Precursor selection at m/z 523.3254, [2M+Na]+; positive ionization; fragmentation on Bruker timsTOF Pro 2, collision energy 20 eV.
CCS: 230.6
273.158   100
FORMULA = C14H22N2O2
